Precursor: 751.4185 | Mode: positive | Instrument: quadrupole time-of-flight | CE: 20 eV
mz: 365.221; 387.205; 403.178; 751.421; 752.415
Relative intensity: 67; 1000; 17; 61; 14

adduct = [2M+Na]+
neutral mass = 364.2151
formula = C23H28N2O2
fragments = 387.205 C23H28N2NaO2+
